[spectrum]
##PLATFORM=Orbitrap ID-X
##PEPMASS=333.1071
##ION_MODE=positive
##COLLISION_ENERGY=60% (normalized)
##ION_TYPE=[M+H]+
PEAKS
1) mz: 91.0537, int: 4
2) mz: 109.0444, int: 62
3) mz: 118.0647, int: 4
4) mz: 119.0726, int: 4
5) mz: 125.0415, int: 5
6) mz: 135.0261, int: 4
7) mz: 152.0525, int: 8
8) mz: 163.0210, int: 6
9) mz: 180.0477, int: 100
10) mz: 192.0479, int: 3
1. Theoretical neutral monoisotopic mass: 332.0995
2. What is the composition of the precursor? C17H18FN2O2S+
3. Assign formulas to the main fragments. 180.0477 C9H10NOS+, 163.0210 C9H7OS+, 152.0525 C8H10NS+, 135.0261 C8H7S+, 118.0647 C8H8N+, 109.0444 C7H6F+, 91.0537 C7H7+
4. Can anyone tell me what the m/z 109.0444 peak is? C7H6F+
5. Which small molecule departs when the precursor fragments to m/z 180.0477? C8H8FNO
6. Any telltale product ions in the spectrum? 109.0444 = fluorobenzyl; 91.0537 = benzyl/tropylium
7. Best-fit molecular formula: C17H17FN2O2S
8. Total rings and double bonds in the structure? 10
9. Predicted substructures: amide, benzene ring, thiophene, aryl fluoride
10. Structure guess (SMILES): NC(=O)c1c(NC(=O)Cc2ccc(F)cc2)sc2c1CCCC2
11. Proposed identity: 2-{[(4-fluorophenyl)acetyl]amino}-4,5,6,7-tetrahydro-1-benzothiophene-3-carboxamide
